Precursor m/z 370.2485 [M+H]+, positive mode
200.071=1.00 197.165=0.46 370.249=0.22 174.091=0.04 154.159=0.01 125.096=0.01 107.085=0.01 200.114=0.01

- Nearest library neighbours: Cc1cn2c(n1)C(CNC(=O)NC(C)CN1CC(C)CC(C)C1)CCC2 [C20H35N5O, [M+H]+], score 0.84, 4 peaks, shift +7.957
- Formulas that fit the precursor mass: C22H31N3O2 (-1.1 ppm), C13H33FN7O2P (-1.4 ppm), C19H32FN3O3 (-4.2 ppm), C16H36ClN3O4 (+4.8 ppm); 15 CHNOPSFCl formulas within 5 ppm
- Neutral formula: C22H31N3O2
- Which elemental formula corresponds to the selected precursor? C22H32N3O2+
- Degree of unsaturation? 9
- Any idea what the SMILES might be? c1ccc2c(c1)c(C(=O)NCC1CCN(CCCC)CC1)c1n2CCCO1
- Can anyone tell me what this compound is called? Piboserod
- Which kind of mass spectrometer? Orbitrap ID-X
- Energy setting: NCE 20
